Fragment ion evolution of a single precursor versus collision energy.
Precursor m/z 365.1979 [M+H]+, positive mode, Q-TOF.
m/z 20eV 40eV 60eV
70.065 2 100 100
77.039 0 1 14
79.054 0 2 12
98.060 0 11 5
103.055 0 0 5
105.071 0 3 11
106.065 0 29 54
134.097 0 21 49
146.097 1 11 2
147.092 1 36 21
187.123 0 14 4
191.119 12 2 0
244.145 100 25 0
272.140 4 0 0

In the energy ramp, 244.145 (C14H18N3O+) starts as the base peak and 70.065 (C4H8N+) ends as it.
FRAGMENTS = 244.145 C14H18N3O+; 191.119 C11H15N2O+; 147.092 C9H11N2+; 146.097 C10H12N+; 134.097 C9H12N+; 105.071 C8H9+; 98.060 C5H8NO+; 79.054 C6H7+
FORMULA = C21H24N4O2
SMILES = N(Cc1nc(-c2ccc(CC)cc2)no1)C(C)(C)C(=O)Nc1ccccc1
NAME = 2-({[3-(4-ethylphenyl)-1,2,4-oxadiazol-5-yl]methyl}amino)-2-methyl-N-phenylpropanamide
